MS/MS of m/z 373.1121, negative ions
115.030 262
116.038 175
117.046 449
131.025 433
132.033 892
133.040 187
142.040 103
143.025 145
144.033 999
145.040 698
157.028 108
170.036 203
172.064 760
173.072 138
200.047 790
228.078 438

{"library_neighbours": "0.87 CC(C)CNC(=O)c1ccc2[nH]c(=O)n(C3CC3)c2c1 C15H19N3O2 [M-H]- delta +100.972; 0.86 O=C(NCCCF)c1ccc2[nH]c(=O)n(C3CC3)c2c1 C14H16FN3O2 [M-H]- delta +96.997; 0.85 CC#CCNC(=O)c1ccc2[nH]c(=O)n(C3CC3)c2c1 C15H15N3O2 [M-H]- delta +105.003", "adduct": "[M-H]-", "formula": "C18H16F2N4O3", "groups": "amide, benzene ring, pyridine, imidazole", "smiles": "O=C(NCc1ccc(OC(F)F)cn1)c1ccc2c(c1)[nH]c(=O)n2C1CC1", "instrument": "Bruker timsTOF Pro 2", "collision_energy": "60 eV", "ccs": "197.6"}
